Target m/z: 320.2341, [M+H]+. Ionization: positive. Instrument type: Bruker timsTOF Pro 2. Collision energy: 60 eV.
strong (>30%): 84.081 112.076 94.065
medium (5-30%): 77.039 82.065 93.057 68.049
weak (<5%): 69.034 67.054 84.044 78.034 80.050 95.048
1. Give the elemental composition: C18H29N3O2
2. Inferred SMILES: C1CCC1CN(CCC#N)C(=O)C1CCN(C(=O)C(C)C)CC1
